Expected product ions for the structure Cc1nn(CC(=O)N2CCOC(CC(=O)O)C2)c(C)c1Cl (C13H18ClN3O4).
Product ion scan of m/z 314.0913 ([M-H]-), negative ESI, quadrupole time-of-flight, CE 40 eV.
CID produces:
102.010[2%]; 129.022[14%] C5H6ClN2-; 143.038[100%] C6H8ClN2-; 144.065[5%] C6H10NO3-; 169.016[3%] C7H6ClN2O-; 187.027[8%]
Ion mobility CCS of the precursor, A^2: 174.2
